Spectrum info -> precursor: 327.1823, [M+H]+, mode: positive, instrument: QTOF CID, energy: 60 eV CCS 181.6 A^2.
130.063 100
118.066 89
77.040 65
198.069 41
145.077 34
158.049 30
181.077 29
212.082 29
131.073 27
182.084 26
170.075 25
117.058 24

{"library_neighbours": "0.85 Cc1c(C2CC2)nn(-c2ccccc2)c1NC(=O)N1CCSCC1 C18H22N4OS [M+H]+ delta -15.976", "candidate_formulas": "C18H22N4O2 (+2.3 ppm), C17H27ClN2O2 (-3.3 ppm), C11H27FN6S2 (+8.5 ppm); 33 CHNOPSFCl formulas within 10 ppm", "formula": "C18H22N4O2", "diagnostic_ions": "77.040 = phenyl", "smiles": "C1CC1c1nn(-c2ccccc2)c(NC(=O)N2CCOCC2)c1C"}
